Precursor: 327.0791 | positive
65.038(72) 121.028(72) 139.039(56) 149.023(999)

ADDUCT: [M+H]+
FORMULA: C17H14N2O3S
FRAGMENTS: 149.023 C8H5O3+, 121.028 C7H5O2+, 65.038 C5H5+
GROUPS: amide; benzene ring; thiazole
SMILES: Cc1cc(C)c2nc(NC(=O)c3ccc4c(c3)OCO4)sc2c1
INSTRUMENT: Orbitrap ID-X
COLLISION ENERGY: NCE 60
